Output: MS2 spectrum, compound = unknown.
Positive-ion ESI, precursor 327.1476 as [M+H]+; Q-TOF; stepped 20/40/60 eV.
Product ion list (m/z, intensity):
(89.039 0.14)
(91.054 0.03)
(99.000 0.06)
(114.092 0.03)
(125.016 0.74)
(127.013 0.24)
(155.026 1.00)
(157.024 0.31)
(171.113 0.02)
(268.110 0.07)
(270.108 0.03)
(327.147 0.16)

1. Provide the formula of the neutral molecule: C16H23ClN2O3
2. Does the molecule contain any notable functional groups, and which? amide, methoxy, tertiary amine, benzene ring, pyrrolidine, aryl chloride
3. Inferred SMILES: CNC(=O)C1(COC)CCCN1Cc1ccc(Cl)cc1OC
4. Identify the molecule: 1-[(4-chloro-2-methoxyphenyl)methyl]-2-(methoxymethyl)-N-methylpyrrolidine-2-carboxamide
